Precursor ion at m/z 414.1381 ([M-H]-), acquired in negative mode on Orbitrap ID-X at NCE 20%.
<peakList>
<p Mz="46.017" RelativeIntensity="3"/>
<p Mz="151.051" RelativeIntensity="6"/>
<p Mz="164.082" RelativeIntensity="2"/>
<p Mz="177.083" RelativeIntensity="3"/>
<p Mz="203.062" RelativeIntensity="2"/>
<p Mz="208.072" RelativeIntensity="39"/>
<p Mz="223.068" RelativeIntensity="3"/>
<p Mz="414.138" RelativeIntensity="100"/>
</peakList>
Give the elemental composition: C20H19F2N5O3
Looking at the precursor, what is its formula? C20H18F2N5O3-
Top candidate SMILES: Cn1c(=O)c2cc(C(=O)NC3CCN(c4ccc(F)cc4F)C3)cnc2n(C)c1=O
